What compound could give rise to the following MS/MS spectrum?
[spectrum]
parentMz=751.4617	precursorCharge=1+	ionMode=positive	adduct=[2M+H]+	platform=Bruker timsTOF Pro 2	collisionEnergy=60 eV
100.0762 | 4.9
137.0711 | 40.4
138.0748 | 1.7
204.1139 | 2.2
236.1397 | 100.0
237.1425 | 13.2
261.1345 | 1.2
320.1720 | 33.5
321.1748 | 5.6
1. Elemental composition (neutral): C19H29N5O3
2. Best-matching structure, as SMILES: CC(C)(C)n1nc(C(=O)N2CC(OC)CC2c2nnc(C)o2)cc1C(C)C
